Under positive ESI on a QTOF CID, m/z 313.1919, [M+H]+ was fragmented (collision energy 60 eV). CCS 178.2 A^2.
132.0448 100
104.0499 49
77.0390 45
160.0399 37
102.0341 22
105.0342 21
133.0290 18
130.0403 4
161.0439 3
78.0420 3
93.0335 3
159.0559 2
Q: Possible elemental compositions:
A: C13H30Cl2N4 (-0.4 ppm), C19H24N2O2 (+2.7 ppm), C18H29ClO2 (-3.2 ppm), C13H26F2N2O4 (-4.6 ppm), C14H25ClN6 (+5.4 ppm); 25 CHNOPSFCl formulas within 10 ppm
Q: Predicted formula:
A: C19H24N2O2
Q: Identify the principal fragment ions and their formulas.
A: 160.0399 C9H6NO2+; 132.0448 C8H6NO+; 104.0499 C7H6N+; 102.0341 C7H4N+; 77.0390 C6H5+
Q: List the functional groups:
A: amide, benzene ring
Q: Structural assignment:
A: O=C(Cc1noc2ccccc12)N(C1CCCC1)C1CCCC1
